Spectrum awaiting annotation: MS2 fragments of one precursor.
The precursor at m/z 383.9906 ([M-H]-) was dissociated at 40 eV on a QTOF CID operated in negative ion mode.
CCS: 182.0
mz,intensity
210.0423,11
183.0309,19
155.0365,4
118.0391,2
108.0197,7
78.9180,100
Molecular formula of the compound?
C16H9BrFN5O
Canonical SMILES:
N#Cc1cccnc1-n1cc(NC(=O)c2ccc(F)cc2Br)cn1
